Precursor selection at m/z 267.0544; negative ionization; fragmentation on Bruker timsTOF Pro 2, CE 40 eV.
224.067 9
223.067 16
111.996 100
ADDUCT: [M-H]-
NEUTRAL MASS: 268.0615
FORMULA: C12H13ClN2O3
FRAGMENTS: 111.996 C5H3ClN-
SMILES: O=C(O)C1CCCN(C(=O)c2ccc(Cl)cn2)C1
NAME: 1-(5-chloropyridine-2-carbonyl)piperidine-3-carboxylic acid
